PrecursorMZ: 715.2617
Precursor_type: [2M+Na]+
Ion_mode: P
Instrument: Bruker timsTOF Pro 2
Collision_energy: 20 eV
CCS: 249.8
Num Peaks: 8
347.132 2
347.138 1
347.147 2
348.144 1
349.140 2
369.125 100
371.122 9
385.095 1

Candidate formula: C18H22N2O3S. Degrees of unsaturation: 9.
